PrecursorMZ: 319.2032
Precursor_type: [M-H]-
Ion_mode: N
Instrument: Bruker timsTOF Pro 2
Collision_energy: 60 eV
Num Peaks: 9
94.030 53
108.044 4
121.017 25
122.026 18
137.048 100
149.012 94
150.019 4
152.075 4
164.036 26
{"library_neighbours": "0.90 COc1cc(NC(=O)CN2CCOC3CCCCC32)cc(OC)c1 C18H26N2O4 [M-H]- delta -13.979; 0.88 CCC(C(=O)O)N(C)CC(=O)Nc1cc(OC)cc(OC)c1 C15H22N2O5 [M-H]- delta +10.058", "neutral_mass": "320.2100", "formula": "C18H28N2O3", "precursor_ion": "C18H27N2O3-", "fragments": "164.036 C8H6NO3-; 137.048 C7H7NO2-; 94.030 C5H4NO-", "smiles": "COc1cc(NC(=O)CNC2CCC(C)C(C)C2)cc(OC)c1"}
